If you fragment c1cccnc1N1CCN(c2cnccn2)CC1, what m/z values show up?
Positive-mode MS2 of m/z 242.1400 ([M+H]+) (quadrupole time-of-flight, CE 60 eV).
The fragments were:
<pre>
[77.039,2%]
[78.034,100%] C5H4N+
[79.031,30%] C4H3N2+
[80.050,5%] C5H6N+
[93.058,3%]
[94.065,11%]
[95.061,22%] C5H7N2+
[104.049,5%] C7H6N+
[119.061,9%] C7H7N2+
[121.077,28%] C7H9N2+
[122.072,20%] C6H8N3+
[131.061,5%] C8H7N2+
</pre>
